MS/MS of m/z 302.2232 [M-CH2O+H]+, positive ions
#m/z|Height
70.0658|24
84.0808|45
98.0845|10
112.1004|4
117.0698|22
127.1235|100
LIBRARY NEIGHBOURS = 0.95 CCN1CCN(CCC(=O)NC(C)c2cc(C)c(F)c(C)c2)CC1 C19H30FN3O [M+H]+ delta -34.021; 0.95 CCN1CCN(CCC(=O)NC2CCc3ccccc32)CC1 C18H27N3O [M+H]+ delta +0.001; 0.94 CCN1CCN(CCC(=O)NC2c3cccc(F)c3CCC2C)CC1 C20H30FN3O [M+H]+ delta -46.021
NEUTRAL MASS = 331.2260
CANDIDATE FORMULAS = C19H29N3O2 (+1.5 ppm), C18H34ClNO2 (-4.0 ppm), C14H29F4N3O (+5.5 ppm), C17H28F3N3 (+8.9 ppm), C15H25N9 (+9.7 ppm); 13 CHNOPSFCl formulas within 10 ppm
FORMULA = C19H29N3O2
RDBE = 7
SMILES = c1ccc(C)c(NC(=O)CN2CCN(CC3CCOC3)CC2)c1C
INSTRUMENT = Bruker timsTOF Pro 2
COLLISION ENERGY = 40 eV
CCS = 181.8
